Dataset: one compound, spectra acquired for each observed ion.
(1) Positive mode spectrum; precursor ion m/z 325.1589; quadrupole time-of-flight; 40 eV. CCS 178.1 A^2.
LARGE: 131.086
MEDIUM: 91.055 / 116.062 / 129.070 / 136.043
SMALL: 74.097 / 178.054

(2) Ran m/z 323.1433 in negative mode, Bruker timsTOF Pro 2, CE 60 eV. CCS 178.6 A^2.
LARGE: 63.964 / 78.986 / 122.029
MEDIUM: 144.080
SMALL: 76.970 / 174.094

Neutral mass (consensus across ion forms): 324.1516 from 325.1589 as [M+H]+, 324.1506 from 323.1433 as [M-H]-
Chemical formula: C16H24N2O3S
What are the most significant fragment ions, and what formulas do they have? from the [M-H]- precursor, 144.080 C10H10N-, 122.029 C3H8NO2S-, 78.986 CH3O2S-, 76.970 CHO2S-, 63.964 O2S-
Translate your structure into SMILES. CCN(CC)S(=O)(=O)CC(=O)NC1CCc2ccccc2C1
